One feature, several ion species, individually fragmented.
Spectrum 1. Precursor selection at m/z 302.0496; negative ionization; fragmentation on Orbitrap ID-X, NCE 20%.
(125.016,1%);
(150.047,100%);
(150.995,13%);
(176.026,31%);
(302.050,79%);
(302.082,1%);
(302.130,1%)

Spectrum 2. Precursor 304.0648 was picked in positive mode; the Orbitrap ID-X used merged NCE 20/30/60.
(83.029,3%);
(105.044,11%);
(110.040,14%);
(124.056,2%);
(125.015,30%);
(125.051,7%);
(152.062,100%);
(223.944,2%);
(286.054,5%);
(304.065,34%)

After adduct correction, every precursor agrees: 303.0569 from 302.0496 as [M-H]-; 303.0575 from 304.0648 as [M+H]+.
{"formula": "C15H11ClFN3O", "fragments": "from the [M-H]- precursor, 150.995 C8H4ClO-; 150.047 C7H5FN3-", "name": "EDJ-MED-c8e7a002-13", "smiles": "O=C(Cc1cccc(Cl)c1)Nc1n[nH]c2cccc(F)c12"}
